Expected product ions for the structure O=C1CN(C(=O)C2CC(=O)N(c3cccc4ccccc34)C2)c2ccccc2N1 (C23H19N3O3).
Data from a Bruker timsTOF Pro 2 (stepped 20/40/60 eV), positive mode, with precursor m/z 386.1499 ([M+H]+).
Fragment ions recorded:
- dominant (>30%): 129.0710 156.0821 386.1507
- intermediate (5-30%): 128.0633 231.0776
- minor (<5%): 127.0552 155.0732 238.0870
